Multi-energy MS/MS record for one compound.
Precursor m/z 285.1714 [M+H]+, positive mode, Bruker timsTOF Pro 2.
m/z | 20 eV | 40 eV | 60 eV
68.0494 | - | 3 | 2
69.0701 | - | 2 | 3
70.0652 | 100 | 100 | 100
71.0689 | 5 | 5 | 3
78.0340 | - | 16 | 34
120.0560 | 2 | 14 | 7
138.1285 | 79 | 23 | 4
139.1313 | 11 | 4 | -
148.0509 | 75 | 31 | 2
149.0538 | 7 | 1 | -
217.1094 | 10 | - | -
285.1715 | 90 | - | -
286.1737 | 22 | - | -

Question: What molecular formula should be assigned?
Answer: C16H20N4O
Question: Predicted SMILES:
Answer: c1ccc(-c2noc(C3CCCN3C3CCCC3)n2)nc1
Question: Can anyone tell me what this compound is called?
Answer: 2-[5-(1-cyclopentylpyrrolidin-2-yl)-1,2,4-oxadiazol-3-yl]pyridine
